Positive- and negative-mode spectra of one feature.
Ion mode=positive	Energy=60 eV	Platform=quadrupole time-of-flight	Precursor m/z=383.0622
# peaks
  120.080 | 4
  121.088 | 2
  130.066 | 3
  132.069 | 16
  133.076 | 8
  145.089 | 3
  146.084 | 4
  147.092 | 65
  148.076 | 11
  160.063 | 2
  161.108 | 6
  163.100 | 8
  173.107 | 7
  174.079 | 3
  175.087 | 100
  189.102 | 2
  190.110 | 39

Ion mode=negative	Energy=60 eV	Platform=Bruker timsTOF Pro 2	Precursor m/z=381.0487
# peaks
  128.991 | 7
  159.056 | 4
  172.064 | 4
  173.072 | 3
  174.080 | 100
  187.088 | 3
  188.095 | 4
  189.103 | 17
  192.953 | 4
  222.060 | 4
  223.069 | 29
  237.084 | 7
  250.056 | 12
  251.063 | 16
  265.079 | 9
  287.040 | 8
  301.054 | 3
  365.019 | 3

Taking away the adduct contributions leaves 382.0549 from 383.0622 as [M+H]+; 382.0560 from 381.0487 as [M-H]-.
What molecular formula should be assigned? C17H16ClFN2O3S. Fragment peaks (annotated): from the [M-H]- precursor, 189.103 C11H13N2O-; 188.095 C11H12N2O-; 174.080 C10H10N2O-; 172.064 C10H8N2O-; 128.991 C6H3ClF-. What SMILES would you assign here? CC1CC(=O)N(C)c2ccc(NS(=O)(=O)c3cc(F)ccc3Cl)cc21.
